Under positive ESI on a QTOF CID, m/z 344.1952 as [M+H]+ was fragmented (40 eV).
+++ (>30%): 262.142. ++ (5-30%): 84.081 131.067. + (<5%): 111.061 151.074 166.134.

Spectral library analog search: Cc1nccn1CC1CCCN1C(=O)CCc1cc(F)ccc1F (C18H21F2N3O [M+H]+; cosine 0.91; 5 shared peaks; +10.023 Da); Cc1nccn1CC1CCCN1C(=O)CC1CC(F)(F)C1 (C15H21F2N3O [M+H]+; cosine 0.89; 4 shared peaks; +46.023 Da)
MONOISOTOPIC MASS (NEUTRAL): 343.1871
Formula: C17H24F3N3O
Annotate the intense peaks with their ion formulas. 262.142 C13H19F3NO+; 151.074 C7H10F3+; 131.067 C7H9F2+; 111.061 C7H8F+; 84.081 C5H10N+
Canonical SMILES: Cc1cnn(CC2CCCN2C(=O)C2CCCCC2C(F)(F)F)c1
